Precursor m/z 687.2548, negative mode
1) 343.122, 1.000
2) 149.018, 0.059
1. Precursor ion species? [2M-H]-
2. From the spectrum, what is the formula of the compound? C17H20N4O2S
3. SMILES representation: O=C(NC1CCN(C(=O)C2CC2)CC1)c1c[nH]nc1-c1ccsc1
4. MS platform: Bruker timsTOF Pro 2
5. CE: 20/40/60 eV combined
6. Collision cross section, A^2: 267.9
